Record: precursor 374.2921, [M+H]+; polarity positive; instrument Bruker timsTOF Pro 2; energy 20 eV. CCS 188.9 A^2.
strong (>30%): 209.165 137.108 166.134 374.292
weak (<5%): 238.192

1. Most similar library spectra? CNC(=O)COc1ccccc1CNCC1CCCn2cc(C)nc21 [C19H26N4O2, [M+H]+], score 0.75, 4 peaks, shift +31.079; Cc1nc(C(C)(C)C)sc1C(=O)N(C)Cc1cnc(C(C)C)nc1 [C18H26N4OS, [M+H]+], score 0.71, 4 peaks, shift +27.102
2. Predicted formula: C21H35N5O
3. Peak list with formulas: 209.165 C12H21N2O+, 166.134 C9H16N3+, 137.108 C8H13N2+
4. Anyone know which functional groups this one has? tertiary amine; urea; piperidine; imidazole
5. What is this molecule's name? N-[1-(1-cyclobutylpiperidin-3-yl)ethyl]-3,3-dimethyl-2-(1-methyl-1H-imidazol-2-yl)azetidine-1-carboxamide
6. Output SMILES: CC(NC(=O)N1CC(C)(C)C1c1nccn1C)C1CCCN(C2CCC2)C1
